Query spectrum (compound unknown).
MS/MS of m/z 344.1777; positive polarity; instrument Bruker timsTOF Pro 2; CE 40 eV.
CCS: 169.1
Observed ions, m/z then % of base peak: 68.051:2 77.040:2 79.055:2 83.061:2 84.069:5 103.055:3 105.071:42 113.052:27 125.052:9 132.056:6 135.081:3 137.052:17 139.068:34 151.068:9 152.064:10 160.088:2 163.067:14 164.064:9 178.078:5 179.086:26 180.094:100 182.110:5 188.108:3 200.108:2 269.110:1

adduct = [M+H]+
neutral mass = 343.1696
precursor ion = C19H23FN3O2+
fragments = 180.094 C9H11FN3+, 139.068 C7H8FN2+, 113.052 C5H6FN2+
formula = C19H22FN3O2
rdbe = 10
groups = amide; methoxy; aniline nitrogen; benzene ring; pyridine; piperazine; aryl fluoride
smiles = COCc1cccc(CC(=O)N2CCN(c3ncccc3F)CC2)c1
